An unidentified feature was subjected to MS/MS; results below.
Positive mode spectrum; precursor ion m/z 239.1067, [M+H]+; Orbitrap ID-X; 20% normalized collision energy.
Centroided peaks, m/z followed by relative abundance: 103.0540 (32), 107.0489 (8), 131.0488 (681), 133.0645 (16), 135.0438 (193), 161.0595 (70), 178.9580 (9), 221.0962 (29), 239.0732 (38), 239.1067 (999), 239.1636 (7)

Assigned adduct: [M+H]+. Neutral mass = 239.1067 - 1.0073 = 238.0994 Da.
10 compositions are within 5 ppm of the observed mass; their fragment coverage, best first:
C16H14O2 +0.2 ppm, 99%
C6H12F2N6O2 +1.9 ppm, 99%
C13H15FO3 -4.6 ppm, 99%
Tied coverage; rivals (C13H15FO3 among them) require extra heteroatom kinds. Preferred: C16H14O2, +0.2 ppm, RDBE 10.
Fragment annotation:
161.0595 C10H9O2+, loss of benzene (C6H6)
135.0438 C8H7O2+, loss of C8H8; methylenedioxybenzyl or methoxybenzoyl
131.0488 C9H7O+, loss of C7H8O
103.0540 C8H7+, loss of C8H8O2
Substructure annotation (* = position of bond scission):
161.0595 *C=CC(=O)c1ccc(OC)cc1
135.0438 *C(=O)c1ccc(OC)cc1
131.0488 *C(=O)C=Cc1ccccc1
103.0540 *C=Cc1ccccc1
Verdict: 4'-Methoxychalcone, formula C16H14O2, SMILES COc1ccc(C(=O)C=Cc2ccccc2)cc1.
